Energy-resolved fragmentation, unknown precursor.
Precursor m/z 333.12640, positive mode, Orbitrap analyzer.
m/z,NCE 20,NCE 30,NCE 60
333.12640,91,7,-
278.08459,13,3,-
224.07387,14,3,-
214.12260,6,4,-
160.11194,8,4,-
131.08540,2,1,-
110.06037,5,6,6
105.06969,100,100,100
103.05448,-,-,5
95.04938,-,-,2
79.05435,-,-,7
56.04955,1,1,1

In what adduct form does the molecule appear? [M+H]+. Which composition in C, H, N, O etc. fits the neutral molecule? C17H20N2O3S. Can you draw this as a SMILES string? Cc1cc(OC2CN(S(=O)(=O)CCc3ccccc3)C2)ccn1.
